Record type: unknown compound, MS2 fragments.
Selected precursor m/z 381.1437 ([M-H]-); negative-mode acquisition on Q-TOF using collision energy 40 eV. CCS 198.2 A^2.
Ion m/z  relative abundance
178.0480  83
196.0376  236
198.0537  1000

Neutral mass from [M-H]-: 381.1437 + 1.0073 = 382.1510 Da.
Candidate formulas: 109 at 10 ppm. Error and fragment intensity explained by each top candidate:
C15H27ClN2O7 +0.8 ppm, 100%
C19H21F3N2O3 +1.4 ppm, 100%
C17H18N8O3 +2.1 ppm, 100%
Tie-break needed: C19H21F3N2O3 = C17H18N8O3 on fragment coverage. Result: C19H21F3N2O3 (+1.4 ppm, RDBE 9).
Going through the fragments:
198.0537 C10H7F3N-, loss of C9H13NO3
196.0376 C10H5F3N-, loss of C9H15NO3
Taken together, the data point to 3-{1-[1-methyl-5-(trifluoromethyl)-1H-indole-2-carbonyl]piperidin-2-yl}propanoic acid (C19H21F3N2O3; Cn1c(C(=O)N2CCCCC2CCC(=O)O)cc2cc(C(F)(F)F)ccc21).
